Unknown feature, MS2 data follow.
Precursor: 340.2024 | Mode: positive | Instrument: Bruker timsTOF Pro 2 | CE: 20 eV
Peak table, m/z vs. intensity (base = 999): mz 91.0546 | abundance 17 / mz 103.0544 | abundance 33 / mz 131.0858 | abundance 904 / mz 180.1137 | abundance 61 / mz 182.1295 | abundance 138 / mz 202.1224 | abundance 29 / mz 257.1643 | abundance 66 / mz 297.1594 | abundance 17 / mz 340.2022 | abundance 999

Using [M+H]+, the arithmetic 340.2024 - 1.0073 gives 339.1951 Da for M.
Note: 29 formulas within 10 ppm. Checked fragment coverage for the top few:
C20H25N3O2 +1.3 ppm, 100%
C17H26FN3O3 -2.1 ppm, 95%
C18H30NO3P -3.6 ppm, 93%
C13H22FN9O +5.9 ppm, 100%
C17H29N3O2S -8.6 ppm, 93%
Candidate C20H25N3O2 preferred (+1.3 ppm, RDBE 10); candidates such as C13H22FN9O achieve the same coverage only with more heteroatom kinds.
Fragment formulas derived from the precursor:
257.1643 C16H21N2O+, loss of C4H5NO
182.1295 C9H16N3O+, loss of C11H10O
180.1137 C9H14N3O+, loss of C11H12O
131.0858 C10H11+, loss of C10H15N3O2
103.0544 C8H7+, loss of C12H19N3O2
Spectrum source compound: c1ccccc1C1(C(=O)N2CCN(Cc3cc(C)on3)CC2)CCC1, C20H25N3O2.
